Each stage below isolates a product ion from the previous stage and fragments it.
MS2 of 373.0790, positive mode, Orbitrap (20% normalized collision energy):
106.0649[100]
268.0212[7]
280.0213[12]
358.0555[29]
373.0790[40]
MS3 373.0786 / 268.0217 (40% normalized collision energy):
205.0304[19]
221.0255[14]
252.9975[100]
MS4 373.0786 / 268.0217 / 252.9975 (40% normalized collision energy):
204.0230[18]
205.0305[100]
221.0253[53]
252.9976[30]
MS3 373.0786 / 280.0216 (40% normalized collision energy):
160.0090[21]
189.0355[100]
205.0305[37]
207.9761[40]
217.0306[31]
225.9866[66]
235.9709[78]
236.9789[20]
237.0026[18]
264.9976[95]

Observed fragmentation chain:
C17H17N4O2S2+, minus C7H7N gives C10H10N3O2S2+, minus CH3 gives C9H7N3O2S2+
C17H17N4O2S2+, minus C6H7N gives C11H10N3O2S2+
Which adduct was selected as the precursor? [M+H]+
Formula: C17H16N4O2S2
Chemical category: Organoheterocyclic compounds / Thienopyrroles
Output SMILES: Cn1c2cc([S+](C)[O-])sc2c2cnn(Cc3cccc(N)c3)c(=O)c21
